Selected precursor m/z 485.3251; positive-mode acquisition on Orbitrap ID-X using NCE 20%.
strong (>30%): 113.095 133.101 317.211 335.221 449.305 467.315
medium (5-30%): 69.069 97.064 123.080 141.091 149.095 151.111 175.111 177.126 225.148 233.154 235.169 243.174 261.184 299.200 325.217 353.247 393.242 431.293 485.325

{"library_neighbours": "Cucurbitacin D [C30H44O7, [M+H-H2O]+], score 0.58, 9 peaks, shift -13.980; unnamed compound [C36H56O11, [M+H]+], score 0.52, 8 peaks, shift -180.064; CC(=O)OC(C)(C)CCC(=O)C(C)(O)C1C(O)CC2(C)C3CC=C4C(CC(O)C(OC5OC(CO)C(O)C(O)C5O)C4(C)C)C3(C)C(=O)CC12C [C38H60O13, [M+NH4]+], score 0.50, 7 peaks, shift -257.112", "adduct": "[M+H-2H2O]+", "formula": "C30H48O7", "precursor_ion": "C30H45O5+", "neutral_losses": "H2O (water) to 467.315, H4O2 (two waters) to 449.305", "class": "Lipids and lipid-like molecules / Steroids and steroid derivatives", "np_class": "Terpenoids / Triterpenoids / Cucurbitane triterpenoids", "groups": "ketone, alcohol, steroid-type tetracycle", "smiles": "CC(C)(O)CCC(=O)C(C)(O)C1C(O)CC2(C)C3CC=C4C(CC(O)C(O)C4(C)C)C3(C)C(=O)CC12C", "name": "Cucurbitacin IIb", "reported_from": "Hemsleya pengxianensis, Hemsleya macrosperma, among others"}
